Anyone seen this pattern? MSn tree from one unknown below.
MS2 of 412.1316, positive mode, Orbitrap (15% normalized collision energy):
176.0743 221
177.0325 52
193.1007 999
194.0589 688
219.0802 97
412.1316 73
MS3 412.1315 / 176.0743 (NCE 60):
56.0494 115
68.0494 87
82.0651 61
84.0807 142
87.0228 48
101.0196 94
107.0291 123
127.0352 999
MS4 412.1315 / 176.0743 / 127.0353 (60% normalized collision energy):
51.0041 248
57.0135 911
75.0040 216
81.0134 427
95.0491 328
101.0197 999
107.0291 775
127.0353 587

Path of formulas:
C16H22F4N3O3S+, minus C9H8F4N2O gives C7H14NO2S+
Adduct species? [M+H]+
What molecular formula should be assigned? C16H21F4N3O3S
Assigned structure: CCS(=O)(=O)N1CCC(NC(=O)NCc2ccc(F)cc2C(F)(F)F)CC1
